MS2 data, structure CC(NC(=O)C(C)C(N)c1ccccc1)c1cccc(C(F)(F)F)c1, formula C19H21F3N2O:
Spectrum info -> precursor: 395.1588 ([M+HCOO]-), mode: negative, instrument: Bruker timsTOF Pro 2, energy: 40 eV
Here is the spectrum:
145.0260 : 22 <C7H4F3->
161.0775 : 17
181.0813 : 41
184.0778 : 4
201.0875 : 5
229.0695 : 4
244.0950 : 100 <C12H13F3NO->
349.1542 : 21 <C19H20F3N2O->
